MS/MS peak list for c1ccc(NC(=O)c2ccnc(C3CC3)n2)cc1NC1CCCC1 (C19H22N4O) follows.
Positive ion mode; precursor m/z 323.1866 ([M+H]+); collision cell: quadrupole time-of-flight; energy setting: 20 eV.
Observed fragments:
BEGIN PEAKS
188.0821|81
237.1136|78 C14H13N4+
255.1246|999 C14H15N4O+
323.1871|126 C19H23N4O+
END PEAKS
Ion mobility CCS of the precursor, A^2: 191.2
